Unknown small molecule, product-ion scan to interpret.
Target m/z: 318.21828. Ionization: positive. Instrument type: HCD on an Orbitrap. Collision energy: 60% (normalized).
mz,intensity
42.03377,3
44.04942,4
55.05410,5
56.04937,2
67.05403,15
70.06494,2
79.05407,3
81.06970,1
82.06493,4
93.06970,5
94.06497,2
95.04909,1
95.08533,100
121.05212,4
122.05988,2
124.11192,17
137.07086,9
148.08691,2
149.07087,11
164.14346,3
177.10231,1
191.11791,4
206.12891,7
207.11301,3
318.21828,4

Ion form [M+H]+; neutral M computed as 318.21828 - 1.0073 = 317.2110.
Q: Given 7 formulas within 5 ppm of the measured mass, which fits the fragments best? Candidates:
C11H27N9S 0.0 ppm, 80%
C18H27N3O2 +2.1 ppm, 100%
C13H28ClN7 +4.8 ppm, 90%
Unlike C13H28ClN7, C18H27N3O2 can explain m/z 95.04909, namely as C6H7O+.
C18H27N3O2 is favoured by the fragmentation data (+2.1 ppm; RDBE 7).
Going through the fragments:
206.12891 C11H16N3O+, loss of C7H12O
149.07087 C8H9N2O+, loss of C10H19NO
137.07086 C7H9N2O+, loss of C11H19NO
124.11192 C8H14N+, loss of C10H14N2O2
95.08533 C7H11+, loss of C11H17N3O2
93.06970 C7H9+, loss of C11H19N3O2
67.05403 C5H7+, loss of C13H21N3O2
55.05410 C4H7+, loss of C14H21N3O2
44.04942 C2H6N+, loss of C16H22N2O2
Pretty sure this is O=c1ccc(C2CC2)nn1CC1CN(CC2(O)CCCCC2)C1 - formula checks out as C18H27N3O2.
